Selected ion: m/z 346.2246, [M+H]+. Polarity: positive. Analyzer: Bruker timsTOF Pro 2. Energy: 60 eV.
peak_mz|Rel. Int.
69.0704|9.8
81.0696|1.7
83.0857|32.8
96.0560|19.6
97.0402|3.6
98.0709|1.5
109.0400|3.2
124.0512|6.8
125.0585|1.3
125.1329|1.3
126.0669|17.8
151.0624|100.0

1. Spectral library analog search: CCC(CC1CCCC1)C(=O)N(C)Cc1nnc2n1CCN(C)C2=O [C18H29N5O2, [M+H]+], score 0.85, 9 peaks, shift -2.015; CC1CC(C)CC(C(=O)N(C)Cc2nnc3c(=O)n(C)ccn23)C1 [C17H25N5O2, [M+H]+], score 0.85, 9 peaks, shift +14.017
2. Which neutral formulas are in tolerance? C18H27N5O2 (+2.5 ppm), C12H29F2N5O4 (-4.2 ppm), C23H27N3 (-9.2 ppm); 18 CHNOPSFCl formulas within 10 ppm
3. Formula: C18H27N5O2
4. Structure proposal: n1nc2c(=O)n(C)ccn2c1CN(C)C(=O)C1CCC(C(C)C)CC1
